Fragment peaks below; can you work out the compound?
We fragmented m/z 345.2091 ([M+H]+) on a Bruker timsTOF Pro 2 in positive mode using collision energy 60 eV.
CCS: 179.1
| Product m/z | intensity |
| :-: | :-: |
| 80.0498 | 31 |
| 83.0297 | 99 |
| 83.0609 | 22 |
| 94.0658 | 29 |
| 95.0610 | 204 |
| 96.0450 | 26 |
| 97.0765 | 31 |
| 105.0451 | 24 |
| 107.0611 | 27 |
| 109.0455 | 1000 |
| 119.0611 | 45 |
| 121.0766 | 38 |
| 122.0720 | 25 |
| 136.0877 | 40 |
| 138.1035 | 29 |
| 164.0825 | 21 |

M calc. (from [M+H]+): 345.2091 - 1.0073 = 344.2018 Da
Accurate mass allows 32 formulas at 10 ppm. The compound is C19H25FN4O (+1.7 ppm, 9 rings plus double bonds).
Fragment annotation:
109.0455 C7H6F+, loss of C12H20N4O; fluorobenzyl
97.0765 C5H9N2+, loss of C14H17FN2O
80.0498 C5H6N+, loss of C14H20FN3O
Matched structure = (4R,5R)-4-{[4-(2-fluorophenyl)butan-2-yl]amino}-1-methyl-5-(1-methyl-1H-pyrazol-5-yl)pyrrolidin-2-one, C19H25FN4O, CC(CCc1ccccc1F)NC1CC(=O)N(C)C1c1ccnn1C
